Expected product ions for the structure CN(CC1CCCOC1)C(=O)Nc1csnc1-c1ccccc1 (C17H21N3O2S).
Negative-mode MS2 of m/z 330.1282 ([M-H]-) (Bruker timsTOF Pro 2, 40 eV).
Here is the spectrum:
97.971 100
201.011 30 C10H5N2OS-
330.129 14 C17H20N3O2S-
201.019 10
